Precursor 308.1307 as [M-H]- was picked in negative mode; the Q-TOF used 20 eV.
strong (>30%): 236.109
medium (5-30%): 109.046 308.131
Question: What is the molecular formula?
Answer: C16H20FNO4
Question: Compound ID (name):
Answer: 3-[1-(2-fluoro-5-methylphenyl)-N-(oxan-4-yl)formamido]propanoic acid
Question: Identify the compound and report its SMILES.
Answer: Cc1ccc(F)c(C(=O)N(CCC(=O)O)C2CCOCC2)c1
